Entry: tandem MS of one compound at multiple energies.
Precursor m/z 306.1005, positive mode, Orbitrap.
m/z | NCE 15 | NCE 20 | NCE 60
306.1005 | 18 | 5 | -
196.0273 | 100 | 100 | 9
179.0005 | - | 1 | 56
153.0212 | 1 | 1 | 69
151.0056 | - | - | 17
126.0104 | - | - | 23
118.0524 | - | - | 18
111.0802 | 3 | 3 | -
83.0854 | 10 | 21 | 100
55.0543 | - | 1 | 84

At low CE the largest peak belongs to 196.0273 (C8H7ClN3O+); by high CE, 83.0854 (C6H11+) is largest.
ADDUCT: [M+H]+
FORMULA: C15H16ClN3O2
SMILES: O=C(Nc1nnc(-c2ccccc2Cl)o1)C1CCCCC1
